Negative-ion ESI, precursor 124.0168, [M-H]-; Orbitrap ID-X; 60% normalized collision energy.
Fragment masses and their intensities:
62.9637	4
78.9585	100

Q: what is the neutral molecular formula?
C2H8NO3P
Enter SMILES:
NCCP(=O)(O)O
Which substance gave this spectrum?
(2-Aminoethyl)phosphonic acid
